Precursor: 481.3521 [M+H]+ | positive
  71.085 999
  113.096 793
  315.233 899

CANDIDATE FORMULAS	C28H48O6 (-0.6 ppm), C20H46FN8O2P (-3.6 ppm), C26H47F3O4 (+4.5 ppm); 26 CHNOPSFCl formulas within 5 ppm
FORMULA	C28H48O6
FRAGMENTS	315.233 C21H31O2+; 113.096 C7H13O+; 71.085 C5H11+
CLASS	Steroid lactones
NP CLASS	Terpenoids / Steroids / Ergostane steroids
SMILES	CC(C)C(C)C(O)C(O)C(C)C1CCC2C3COC(=O)C4CC(O)C(O)CC4(C)C3CCC12C
REPORTED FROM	Vicia faba, Catharanthus roseus, Arabidopsis thaliana and others
INSTRUMENT	Orbitrap ID-X
COLLISION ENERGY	NCE 20
